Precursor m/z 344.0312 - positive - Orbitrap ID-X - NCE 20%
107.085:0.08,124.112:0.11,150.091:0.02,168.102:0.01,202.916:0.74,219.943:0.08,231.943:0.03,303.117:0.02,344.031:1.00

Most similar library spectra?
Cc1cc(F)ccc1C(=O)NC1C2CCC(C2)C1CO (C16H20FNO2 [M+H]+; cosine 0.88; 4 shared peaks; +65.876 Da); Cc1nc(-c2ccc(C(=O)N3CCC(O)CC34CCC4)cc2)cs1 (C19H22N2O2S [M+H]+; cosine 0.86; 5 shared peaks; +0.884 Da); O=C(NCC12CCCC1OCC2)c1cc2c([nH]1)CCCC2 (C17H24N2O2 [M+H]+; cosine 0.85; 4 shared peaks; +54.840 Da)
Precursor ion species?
[M+H]+
Chemical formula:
C14H18BrNO2S
Assign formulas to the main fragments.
219.943 C6H7BrNOS+; 202.916 C6H4BrOS+; 124.112 C8H14N+; 107.085 C8H11+
In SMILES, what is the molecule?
Cc1cc(C(=O)N2CCC3(CO)CCCC23)c(Br)s1
